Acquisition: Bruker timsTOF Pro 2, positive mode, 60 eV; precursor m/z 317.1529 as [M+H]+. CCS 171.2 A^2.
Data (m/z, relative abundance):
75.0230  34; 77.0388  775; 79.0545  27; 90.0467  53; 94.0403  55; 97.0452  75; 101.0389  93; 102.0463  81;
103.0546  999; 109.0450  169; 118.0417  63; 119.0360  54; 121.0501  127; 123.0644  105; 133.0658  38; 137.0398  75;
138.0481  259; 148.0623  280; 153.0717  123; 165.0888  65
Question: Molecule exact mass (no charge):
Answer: 316.1448
Question: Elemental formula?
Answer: C15H17FN6O
Question: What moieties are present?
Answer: methoxy, benzene ring, pyrazole, pyrimidine, aryl fluoride
Question: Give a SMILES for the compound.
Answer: COc1cccc(F)c1C(C)Nc1nc(N)c2cnn(C)c2n1
